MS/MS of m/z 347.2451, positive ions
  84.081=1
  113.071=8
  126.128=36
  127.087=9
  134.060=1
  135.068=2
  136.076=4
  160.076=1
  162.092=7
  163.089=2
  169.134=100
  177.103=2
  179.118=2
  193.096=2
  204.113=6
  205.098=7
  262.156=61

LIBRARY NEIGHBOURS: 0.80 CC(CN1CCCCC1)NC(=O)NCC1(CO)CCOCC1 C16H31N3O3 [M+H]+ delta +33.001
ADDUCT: [M+H]+
FORMULA: C19H30N4O2
FRAGMENTS: 262.156 C14H20N3O2+; 169.134 C9H17N2O+; 127.087 C6H11N2O+; 126.128 C8H16N+; 113.071 C5H9N2O+
SMILES: CC(CN1CCCCC1)NC(=O)N1CCN(c2cccc(O)c2)CC1
INSTRUMENT: Bruker timsTOF Pro 2
COLLISION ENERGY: 40 eV
CCS: 192.4
